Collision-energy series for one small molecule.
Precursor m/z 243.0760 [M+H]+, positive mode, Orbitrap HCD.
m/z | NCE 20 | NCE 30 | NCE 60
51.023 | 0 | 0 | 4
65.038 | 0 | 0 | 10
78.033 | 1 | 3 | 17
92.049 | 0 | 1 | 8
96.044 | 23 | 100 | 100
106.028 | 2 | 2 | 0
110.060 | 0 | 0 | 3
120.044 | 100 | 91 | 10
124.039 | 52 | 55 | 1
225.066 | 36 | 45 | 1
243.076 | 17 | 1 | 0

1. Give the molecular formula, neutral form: C13H10N2O3
2. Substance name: 4-(pyridine-2-amido)benzoic acid
3. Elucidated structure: c1ccnc(C(=O)Nc2ccc(C(=O)O)cc2)c1
